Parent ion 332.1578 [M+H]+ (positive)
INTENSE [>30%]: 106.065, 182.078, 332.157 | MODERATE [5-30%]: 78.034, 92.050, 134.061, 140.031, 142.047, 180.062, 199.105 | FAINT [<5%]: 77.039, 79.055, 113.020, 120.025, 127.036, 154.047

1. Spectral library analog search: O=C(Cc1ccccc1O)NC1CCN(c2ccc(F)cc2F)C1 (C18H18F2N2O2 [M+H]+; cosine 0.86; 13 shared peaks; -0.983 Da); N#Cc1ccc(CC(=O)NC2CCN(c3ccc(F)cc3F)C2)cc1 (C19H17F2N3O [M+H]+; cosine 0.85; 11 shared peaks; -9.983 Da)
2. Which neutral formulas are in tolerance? C18H19F2N3O (+2.7 ppm), C8H17F4N9O (+3.9 ppm), C11H16F3N9 (+7.4 ppm); 41 CHNOPSFCl formulas within 10 ppm
3. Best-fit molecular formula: C18H19F2N3O
4. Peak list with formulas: 199.105 C10H13F2N2+, 182.078 C10H10F2N+, 142.047 C7H6F2N+, 140.031 C7H4F2N+, 134.061 C8H8NO+, 106.065 C7H8N+, 92.050 C6H6N+, 78.034 C5H4N+
5. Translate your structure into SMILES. O=C(CCc1cccnc1)NC1CCN(c2ccc(F)cc2F)C1
6. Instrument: Bruker timsTOF Pro 2
7. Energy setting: stepped 20/40/60 eV
8. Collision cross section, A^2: 171.4
